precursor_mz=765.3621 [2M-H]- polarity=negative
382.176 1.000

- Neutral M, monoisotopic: 383.1845
- Empirical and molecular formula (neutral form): C21H25N3O4
- Which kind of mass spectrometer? Bruker timsTOF Pro 2
- CE: 20 eV
- CCS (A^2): 278.6
